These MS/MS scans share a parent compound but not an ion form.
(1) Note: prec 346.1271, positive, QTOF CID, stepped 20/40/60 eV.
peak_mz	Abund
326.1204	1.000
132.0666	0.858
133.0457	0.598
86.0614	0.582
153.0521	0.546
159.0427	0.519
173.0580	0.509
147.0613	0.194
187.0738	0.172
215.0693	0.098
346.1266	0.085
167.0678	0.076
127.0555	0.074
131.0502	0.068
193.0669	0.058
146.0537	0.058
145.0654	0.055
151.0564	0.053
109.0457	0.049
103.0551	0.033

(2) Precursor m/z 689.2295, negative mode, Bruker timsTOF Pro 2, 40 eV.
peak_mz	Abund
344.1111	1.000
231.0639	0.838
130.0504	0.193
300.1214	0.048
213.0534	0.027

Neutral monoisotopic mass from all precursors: 345.1198 from 346.1271 as [M+H]+, 345.1184 from 689.2295 as [2M-H]-.
Formula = C16H18F3NO4
Fragments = from the [M+H]+ precursor, 326.1204 C16H18F2NO4+; 173.0580 C9H8F3+; 159.0427 C8H6F3+; 132.0666 C5H10NO3+; 86.0614 C4H8NO+
Smiles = CC(CC(=O)N1CCOCC1C(=O)O)c1ccccc1C(F)(F)F
Name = 4-{3-[2-(trifluoromethyl)phenyl]butanoyl}morpholine-3-carboxylic acid
